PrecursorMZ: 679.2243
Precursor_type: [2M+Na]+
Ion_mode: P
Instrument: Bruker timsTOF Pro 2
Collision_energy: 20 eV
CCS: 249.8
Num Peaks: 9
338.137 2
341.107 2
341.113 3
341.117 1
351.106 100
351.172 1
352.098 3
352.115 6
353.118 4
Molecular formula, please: C16H16N4O4.
